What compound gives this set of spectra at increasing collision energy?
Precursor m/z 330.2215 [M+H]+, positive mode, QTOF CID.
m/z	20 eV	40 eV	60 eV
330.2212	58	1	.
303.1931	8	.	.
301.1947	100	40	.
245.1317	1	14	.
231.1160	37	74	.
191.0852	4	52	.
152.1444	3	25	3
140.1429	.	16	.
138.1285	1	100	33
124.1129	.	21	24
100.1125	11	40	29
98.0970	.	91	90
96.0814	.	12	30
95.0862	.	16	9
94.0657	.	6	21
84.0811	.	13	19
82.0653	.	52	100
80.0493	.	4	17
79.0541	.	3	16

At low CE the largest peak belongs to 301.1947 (C15H29N2O2S+); by high CE, 82.0653 (C5H8N+) is largest.
Question: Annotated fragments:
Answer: 301.1947 C15H29N2O2S+, 245.1317 C11H21N2O2S+, 231.1160 C10H19N2O2S+, 191.0852 C7H15N2O2S+, 152.1444 C10H18N+, 140.1429 C9H18N+, 138.1285 C9H16N+, 124.1129 C8H14N+
Question: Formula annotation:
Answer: C16H31N3O2S
Question: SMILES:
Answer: CC1CCN(S(=O)(=O)N2CCC(C3NCC3(C)C)CC2)CC1
Question: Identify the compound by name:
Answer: 4-(3,3-dimethylazetidin-2-yl)-1-[(4-methylpiperidin-1-yl)sulfonyl]piperidine
